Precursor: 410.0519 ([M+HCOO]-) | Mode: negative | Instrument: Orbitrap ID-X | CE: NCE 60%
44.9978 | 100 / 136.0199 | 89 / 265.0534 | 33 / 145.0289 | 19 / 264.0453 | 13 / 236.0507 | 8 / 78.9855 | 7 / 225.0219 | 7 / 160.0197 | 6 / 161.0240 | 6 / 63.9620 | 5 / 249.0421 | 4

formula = C17H13F2NO4S
precursor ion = C18H14F2NO6S-
smiles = CS(=O)(=O)c1ccc(Oc2cc(F)cc(C#N)c2)c2c1C(O)C(F)C2
name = HIF-2alpha-IN-2
